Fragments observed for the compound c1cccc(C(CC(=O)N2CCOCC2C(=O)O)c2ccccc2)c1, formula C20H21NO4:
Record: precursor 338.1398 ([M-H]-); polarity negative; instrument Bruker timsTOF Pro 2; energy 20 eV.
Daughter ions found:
# Small
175.076 [C11H11O2-]; 294.150 [C19H20NO2-]; 181.101 [C14H13-]
# Medium
130.051 [C5H8NO3-]; 338.139 [C20H20NO4-]; 207.081 [C15H11O-]
# Large
225.092
CCS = 186.2
